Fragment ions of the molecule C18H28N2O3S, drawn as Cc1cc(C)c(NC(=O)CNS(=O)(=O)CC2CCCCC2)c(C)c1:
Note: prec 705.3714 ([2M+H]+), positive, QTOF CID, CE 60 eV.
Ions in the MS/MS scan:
- S (> 30 %): 136.113 [C9H14N+] / 146.097 [C10H12N+] / 193.134 [C11H17N2O+]
- M (5–30 %): 95.086 [C7H11+] / 97.101 [C7H13+]
- W (≤ 5 %): 131.073 [C9H9N+] / 135.102 / 175.124 [C11H15N2+] / 190.091 [C8H16NO2S+]
Collision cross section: 266.8
